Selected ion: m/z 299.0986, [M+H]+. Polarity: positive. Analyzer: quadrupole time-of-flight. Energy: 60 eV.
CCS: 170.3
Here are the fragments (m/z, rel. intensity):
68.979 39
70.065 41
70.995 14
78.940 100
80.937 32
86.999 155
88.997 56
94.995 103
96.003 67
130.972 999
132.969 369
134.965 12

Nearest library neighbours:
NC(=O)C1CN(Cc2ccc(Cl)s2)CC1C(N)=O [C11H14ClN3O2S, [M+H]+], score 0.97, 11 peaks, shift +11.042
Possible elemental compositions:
C7H10F4N8O (-0.2 ppm), C14H19ClN2OS (+2.2 ppm), C12H12F6N2 (+2.9 ppm), C8H15FN4O7 (-3.9 ppm), C9H16F6N2S (-8.4 ppm); 48 CHNOPSFCl formulas within 10 ppm
What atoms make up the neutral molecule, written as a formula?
C14H19ClN2OS
Annotated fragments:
130.972 C5H4ClS+; 96.003 C5H4S+; 94.995 C5H3S+; 70.065 C4H8N+
Elucidated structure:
C=CCN(Cc1ccc(Cl)s1)C(=O)CC1(N)CCC1
Known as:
2-(1-aminocyclobutyl)-N-[(5-chlorothiophen-2-yl)methyl]-N-(prop-2-en-1-yl)acetamide
